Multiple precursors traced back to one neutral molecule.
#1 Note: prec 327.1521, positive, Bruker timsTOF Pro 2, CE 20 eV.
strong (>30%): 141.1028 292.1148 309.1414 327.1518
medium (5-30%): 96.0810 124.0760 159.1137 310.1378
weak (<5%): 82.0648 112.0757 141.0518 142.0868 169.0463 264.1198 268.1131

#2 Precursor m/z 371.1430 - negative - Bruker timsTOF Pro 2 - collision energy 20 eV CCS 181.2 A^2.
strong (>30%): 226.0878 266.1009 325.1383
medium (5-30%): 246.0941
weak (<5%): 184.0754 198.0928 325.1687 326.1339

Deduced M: 326.1448 from 327.1521 as [M+H]+, 326.1448 from 371.1430 as [M+HCOO]-.
1. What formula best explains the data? C16H20F2N2O3
2. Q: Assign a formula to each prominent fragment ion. from the [M+H]+ precursor, 309.1414 C16H19F2N2O2+; 292.1148 C16H16F2NO2+; 159.1137 C7H15N2O2+; 141.1028 C7H13N2O+; 124.0760 C7H10NO+
3. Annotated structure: NC(=O)CC1(O)CCCN(C(=O)CCc2cccc(F)c2F)C1
